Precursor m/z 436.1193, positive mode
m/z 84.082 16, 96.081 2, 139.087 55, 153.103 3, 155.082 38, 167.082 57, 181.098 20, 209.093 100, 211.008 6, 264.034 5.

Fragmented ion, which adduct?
[M+H]+
Which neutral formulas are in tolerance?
C11H21Cl2F2N9O3 (+1.8 ppm), C19H19ClFN5O4 (+2.4 ppm), C17H16ClF2N9O (-3.3 ppm), C19H21N3O7S (+4.6 ppm), C19H22ClF4N3S (-8.9 ppm); 234 CHNOPSFCl formulas within 10 ppm
Elemental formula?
C19H19ClFN5O4
Ion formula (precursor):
C19H20ClFN5O4+
Which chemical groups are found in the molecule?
amide; imide; urea; benzene ring; aryl fluoride; aryl chloride
Structure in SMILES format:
O=C(CCN1C(=O)NC2(CCCC2)C1=O)NCc1noc(-c2ccc(Cl)cc2F)n1
Instrument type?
Bruker timsTOF Pro 2
Collision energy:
40 eV
Collision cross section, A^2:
205.9
